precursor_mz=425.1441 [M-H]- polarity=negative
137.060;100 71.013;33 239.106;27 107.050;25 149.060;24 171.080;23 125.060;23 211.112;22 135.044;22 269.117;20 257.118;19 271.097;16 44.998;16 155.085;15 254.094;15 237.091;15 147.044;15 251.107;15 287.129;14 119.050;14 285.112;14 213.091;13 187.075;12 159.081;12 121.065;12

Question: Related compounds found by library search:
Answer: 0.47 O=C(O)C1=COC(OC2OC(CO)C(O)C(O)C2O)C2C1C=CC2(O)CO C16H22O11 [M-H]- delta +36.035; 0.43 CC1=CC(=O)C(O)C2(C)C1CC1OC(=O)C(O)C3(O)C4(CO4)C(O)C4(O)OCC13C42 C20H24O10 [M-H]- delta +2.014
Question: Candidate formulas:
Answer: C16H30F4O4S2 (-1.8 ppm), C15H31N4O4PS2 (-2.5 ppm), C20H26O10 (-2.9 ppm), C19H24ClF5N2O (+3.9 ppm), C30H19FN2 (-4.3 ppm); 106 CHNOPSFCl formulas within 5 ppm
Question: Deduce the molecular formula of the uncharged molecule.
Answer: C20H26O10
Question: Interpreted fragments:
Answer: 149.060 C9H9O2-; 137.060 C8H9O2-; 125.060 C7H9O2-; 107.050 C7H7O-; 71.013 C3H3O2-
Question: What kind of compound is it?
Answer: Lipids and lipid-like molecules > Prenol lipids
Question: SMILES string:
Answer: CC1=CC(=O)C(O)C2(C)C1CC1OC(=O)C(O)C3(O)C4(CO)OCC13C2C(O)C4O
Question: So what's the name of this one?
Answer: yadanziolide A
Question: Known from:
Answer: Brucea javanica, Brucea mollis
Question: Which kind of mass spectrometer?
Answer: Orbitrap ID-X
Question: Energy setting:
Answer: NCE 60
